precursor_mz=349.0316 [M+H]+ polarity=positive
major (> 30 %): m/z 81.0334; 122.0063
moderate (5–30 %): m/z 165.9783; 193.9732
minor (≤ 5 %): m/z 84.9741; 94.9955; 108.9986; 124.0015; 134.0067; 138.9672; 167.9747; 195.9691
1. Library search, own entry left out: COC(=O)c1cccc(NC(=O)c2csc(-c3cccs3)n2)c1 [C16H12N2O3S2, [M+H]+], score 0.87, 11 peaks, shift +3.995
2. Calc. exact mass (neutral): 348.0238
3. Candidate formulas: C15H12N2O4S2 (+1.4 ppm), C12H8ClF3N4O3 (+1.8 ppm), C10H12F4N2O3S2 (+5.1 ppm), C9H8F4N2O8 (+7.6 ppm); 140 CHNOPSFCl formulas within 10 ppm
4. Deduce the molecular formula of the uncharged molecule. C15H12N2O4S2
5. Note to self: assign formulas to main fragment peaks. 193.9732 C8H4NOS2+; 165.9783 C7H4NS2+; 81.0334 C5H5O+
6. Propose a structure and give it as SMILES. O=C(COC(=O)c1csc(-c2cccs2)n1)NCc1ccco1
7. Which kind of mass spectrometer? Bruker timsTOF Pro 2
8. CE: 60 eV
9. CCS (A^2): 178.0
